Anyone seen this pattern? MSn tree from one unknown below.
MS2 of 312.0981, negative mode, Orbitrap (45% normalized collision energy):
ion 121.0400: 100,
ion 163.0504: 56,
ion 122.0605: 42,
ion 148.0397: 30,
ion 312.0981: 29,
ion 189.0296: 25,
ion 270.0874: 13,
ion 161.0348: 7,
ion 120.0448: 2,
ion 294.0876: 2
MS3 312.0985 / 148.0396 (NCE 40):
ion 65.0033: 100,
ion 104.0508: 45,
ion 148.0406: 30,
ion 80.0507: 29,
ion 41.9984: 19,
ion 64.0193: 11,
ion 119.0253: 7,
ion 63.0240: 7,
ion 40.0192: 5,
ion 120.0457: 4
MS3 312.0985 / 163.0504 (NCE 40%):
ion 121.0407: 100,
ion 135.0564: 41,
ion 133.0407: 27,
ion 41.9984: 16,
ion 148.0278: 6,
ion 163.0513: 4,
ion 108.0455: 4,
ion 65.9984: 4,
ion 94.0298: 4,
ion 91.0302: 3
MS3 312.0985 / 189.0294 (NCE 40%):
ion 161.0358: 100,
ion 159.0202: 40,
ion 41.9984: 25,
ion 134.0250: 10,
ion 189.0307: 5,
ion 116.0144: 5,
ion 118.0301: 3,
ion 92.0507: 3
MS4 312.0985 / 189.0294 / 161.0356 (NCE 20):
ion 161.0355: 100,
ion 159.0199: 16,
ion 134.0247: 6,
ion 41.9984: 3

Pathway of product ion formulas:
C16H14N3O4-, minus C8H8N2O2 gives C8H6NO2-
C16H14N3O4-, minus C8H7NO2 gives C8H7N2O2-
C16H14N3O4-, minus C7H9NO gives C9H5N2O3-, minus CO gives C8H5N2O2-
adduct	[M-H]-
formula	C16H15N3O4
smiles	c1c(C)[nH]c(=O)c(C(=O)Nc2ccc3c(c2)NC(=O)CO3)c1C
